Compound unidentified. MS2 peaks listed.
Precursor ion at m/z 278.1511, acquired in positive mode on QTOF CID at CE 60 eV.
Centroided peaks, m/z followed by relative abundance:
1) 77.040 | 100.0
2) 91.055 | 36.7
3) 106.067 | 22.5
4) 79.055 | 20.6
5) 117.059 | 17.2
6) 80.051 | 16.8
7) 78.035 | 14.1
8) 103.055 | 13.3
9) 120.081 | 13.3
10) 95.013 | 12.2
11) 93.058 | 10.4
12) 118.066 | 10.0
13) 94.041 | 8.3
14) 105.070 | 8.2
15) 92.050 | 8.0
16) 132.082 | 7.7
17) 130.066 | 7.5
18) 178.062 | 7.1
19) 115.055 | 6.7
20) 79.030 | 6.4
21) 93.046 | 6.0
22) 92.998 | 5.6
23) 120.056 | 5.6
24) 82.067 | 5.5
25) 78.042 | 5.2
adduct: [M+H]+
formula: C14H19N3O3
smiles: c1cc(C(=O)OC)nnc1N1CC(C)OC(C2CC2)C1
